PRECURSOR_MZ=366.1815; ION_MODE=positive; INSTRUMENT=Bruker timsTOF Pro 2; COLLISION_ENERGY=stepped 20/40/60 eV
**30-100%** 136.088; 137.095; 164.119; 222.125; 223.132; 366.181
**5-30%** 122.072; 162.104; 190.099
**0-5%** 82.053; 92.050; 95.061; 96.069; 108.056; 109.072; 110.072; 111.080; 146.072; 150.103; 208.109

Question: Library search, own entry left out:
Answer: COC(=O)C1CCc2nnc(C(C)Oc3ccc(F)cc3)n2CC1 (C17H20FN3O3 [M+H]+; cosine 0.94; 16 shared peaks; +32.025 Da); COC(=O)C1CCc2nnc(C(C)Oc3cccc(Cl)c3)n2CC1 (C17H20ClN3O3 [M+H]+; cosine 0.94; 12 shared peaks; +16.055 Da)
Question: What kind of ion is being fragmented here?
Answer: [M+H]+
Question: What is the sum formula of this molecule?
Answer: C21H23N3O3
Question: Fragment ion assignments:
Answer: 222.125 C11H16N3O2+; 164.119 C9H14N3+; 162.104 C9H12N3+; 136.088 C7H10N3+; 122.072 C6H8N3+
Question: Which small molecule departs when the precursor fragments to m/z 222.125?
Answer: C10H8O
Question: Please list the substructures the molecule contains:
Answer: ester, methoxy, benzene ring
Question: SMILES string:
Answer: COC(=O)C1CCc2nnc(C(C)Oc3ccc4ccccc4c3)n2CC1
